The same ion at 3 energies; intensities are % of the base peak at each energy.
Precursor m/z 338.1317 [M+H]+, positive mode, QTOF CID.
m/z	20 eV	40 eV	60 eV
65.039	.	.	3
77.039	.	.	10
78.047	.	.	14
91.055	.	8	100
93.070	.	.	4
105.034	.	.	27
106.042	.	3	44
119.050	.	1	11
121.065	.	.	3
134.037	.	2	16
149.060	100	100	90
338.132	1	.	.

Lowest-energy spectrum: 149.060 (C9H9O2+) on top. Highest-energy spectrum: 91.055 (C7H7+) on top.
FRAGMENTS: 149.060 C9H9O2+, 105.034 C7H5O+, 91.055 C7H7+
FORMULA: C16H17F2N3O3
SMILES: COc1cc(C)ccc1C(=O)NC1(c2noc(C(F)F)n2)CCC1
